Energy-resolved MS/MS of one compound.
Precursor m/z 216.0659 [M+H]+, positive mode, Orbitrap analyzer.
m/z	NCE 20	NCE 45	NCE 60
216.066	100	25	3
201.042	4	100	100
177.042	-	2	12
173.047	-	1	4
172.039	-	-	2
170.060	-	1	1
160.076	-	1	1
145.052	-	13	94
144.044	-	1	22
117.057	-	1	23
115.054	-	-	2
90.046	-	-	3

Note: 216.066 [C12H10NO3+] is the top peak at low CE, replaced by 201.042 [C11H7NO3+] once the energy is high.
{"formula": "C12H9NO3", "class": "Furanoquinolines", "smiles": "COc1c2ccoc2nc2c(O)cccc12", "name": "Robustine", "reported_from": "Zanthoxylum simulans, Zanthoxylum avicennae, Haplophyllum vulcanicum, Zanthoxylum wutaiense and 11 more"}
